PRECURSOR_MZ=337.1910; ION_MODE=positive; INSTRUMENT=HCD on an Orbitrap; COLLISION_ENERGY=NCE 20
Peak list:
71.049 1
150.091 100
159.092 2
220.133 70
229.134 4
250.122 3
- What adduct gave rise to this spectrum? [M+H]+
- Uncharged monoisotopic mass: 336.1838
- Which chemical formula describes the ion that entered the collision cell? C21H25N2O2+
- Annotate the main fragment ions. 229.134 C14H17N2O+, 220.133 C13H18NO2+, 150.091 C9H12NO+
- How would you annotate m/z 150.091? C9H12NO+
- What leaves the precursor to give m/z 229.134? C7H8O
- what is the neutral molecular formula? C21H24N2O2
- Number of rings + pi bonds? 11
- Substructures: amide, methoxy, benzene ring, indole
- Canonical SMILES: COc1ccc(C(CNC(=O)C(C)C)c2c[nH]c3ccccc23)cc1
